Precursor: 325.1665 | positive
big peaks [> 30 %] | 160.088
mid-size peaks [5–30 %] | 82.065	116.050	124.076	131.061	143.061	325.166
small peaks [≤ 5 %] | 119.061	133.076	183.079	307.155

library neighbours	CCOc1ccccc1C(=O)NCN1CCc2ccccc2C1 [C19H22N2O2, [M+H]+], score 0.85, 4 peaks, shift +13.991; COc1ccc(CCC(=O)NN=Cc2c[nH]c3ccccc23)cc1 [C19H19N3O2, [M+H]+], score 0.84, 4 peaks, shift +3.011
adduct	[M+H]+
candidate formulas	C13H23F3N4S (-1.0 ppm), C15H21FN4O3 (-1.7 ppm), C18H20N4O2 (+1.8 ppm); 33 CHNOPSFCl formulas within 10 ppm
formula	C18H20N4O2
precursor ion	C18H21N4O2+
fragments	160.088 C9H10N3+; 124.076 C7H10NO+; 82.065 C5H8N+
smiles	Cc1noc(C)c1C(C)CC(=O)Nc1ccccc1-c1ncc[nH]1
instrument	Bruker timsTOF Pro 2
collision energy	20/40/60 eV combined
ccs	171.9
